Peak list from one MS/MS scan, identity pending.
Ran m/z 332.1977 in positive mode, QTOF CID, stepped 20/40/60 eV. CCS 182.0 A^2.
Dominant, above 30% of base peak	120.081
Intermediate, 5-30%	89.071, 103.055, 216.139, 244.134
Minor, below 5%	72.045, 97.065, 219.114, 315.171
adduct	[M+H]+
formula	C18H25N3O3
smiles	NC(=O)CCNC(=O)C(Cc1ccccc1)NC(=O)C1CCCC1
